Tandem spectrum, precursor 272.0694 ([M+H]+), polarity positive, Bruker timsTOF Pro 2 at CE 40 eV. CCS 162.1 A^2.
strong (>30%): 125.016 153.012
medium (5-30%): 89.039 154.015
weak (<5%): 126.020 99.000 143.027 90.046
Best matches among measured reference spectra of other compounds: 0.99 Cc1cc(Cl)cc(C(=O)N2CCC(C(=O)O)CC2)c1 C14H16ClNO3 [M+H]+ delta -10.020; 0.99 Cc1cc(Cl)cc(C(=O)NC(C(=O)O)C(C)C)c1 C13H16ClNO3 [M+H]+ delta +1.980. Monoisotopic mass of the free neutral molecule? 271.0611. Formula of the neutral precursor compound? C12H14ClNO4. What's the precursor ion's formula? C12H15ClNO4+. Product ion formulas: 153.012 C8H6ClO+; 125.016 C7H6Cl+; 89.039 C7H5+. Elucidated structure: Cc1cc(Cl)cc(C(=O)NCC(C)(O)C(=O)O)c1. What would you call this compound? 3-[(3-chloro-5-methylphenyl)formamido]-2-hydroxy-2-methylpropanoic acid.
